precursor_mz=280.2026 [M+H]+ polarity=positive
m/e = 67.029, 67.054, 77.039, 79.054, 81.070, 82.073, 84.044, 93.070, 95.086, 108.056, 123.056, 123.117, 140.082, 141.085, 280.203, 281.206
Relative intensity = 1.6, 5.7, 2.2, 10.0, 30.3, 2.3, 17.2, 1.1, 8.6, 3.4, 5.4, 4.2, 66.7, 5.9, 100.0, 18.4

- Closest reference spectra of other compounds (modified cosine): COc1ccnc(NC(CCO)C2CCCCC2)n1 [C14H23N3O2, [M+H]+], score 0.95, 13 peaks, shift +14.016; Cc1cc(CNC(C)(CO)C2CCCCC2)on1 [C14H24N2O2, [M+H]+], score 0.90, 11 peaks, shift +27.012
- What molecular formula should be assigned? C15H25N3O2
- Key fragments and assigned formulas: 140.082 C6H10N3O+, 123.117 C9H15+, 123.056 C6H7N2O+, 95.086 C7H11+, 84.044 C4H6NO+, 81.070 C6H9+, 79.054 C6H7+, 67.054 C5H7+
- Propose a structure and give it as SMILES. COc1cc(C)nc(NC(CCO)C2CCCCC2)n1
- Instrument: Bruker timsTOF Pro 2
- Energy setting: stepped 20/40/60 eV
- CCS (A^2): 169.0
